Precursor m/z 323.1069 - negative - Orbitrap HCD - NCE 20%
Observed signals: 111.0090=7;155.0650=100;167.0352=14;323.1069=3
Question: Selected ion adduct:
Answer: [M-H]-
Question: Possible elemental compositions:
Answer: C15H20N2O4S (-0.6 ppm), C10H21ClN6O2S (+2.0 ppm), C12H18F2N2O6 (+2.7 ppm), C16H21FN2S2 (+3.6 ppm); 30 CHNOPSFCl formulas within 5 ppm
Question: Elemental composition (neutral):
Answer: C15H20N2O4S
Question: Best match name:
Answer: 3-[(4-tert-butyl-1,3-thiazol-2-yl)carbamoyl]-7-oxabicyclo[2.2.1]heptane-2-carboxylic acid
Question: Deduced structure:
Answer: CC(C)(C)c1csc(NC(=O)C2C3CCC(O3)C2C(=O)O)n1
